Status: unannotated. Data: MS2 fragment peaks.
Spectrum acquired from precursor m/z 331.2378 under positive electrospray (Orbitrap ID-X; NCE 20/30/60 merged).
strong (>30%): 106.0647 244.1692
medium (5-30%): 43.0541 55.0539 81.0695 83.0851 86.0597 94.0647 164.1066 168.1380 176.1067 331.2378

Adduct [M+H]+ -> M = 331.2378 - 1.0073 = 330.2305 Da
5 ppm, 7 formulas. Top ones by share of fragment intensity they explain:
C10H28F2N8O2 +0.6 ppm, 46%
C20H30N2O2 -0.6 ppm, 100%
C15H31ClN6 +2.0 ppm, 66%
C13H30N8S -2.7 ppm, 33%
C13H27FN8O +4.1 ppm, 94%
Note: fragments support C20H30N2O2 best. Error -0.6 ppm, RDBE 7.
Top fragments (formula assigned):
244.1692 C16H22NO+, loss of C4H9NO
176.1067 C11H14NO+, loss of C9H17NO
168.1380 C10H18NO+, loss of C10H13NO
164.1066 C10H14NO+, loss of C10H17NO
106.0647 C7H8N+, loss of C13H23NO2
94.0647 C6H8N+, loss of C14H23NO2
81.0695 C6H9+, loss of C14H22N2O2
Pieces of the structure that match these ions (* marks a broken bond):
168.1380 *C1(C(=O)NC(C)C)CCCCC1
164.1066 *c1ccc(NC(=O)C(C)C)cc1
94.0647 *Nc1ccc(*)cc1
81.0695 *C1(*)CCCCC1
Everything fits CC(C)NC(=O)C1(c2ccc(NC(=O)C(C)C)cc2)CCCCC1, a C20H30N2O2 molecule.
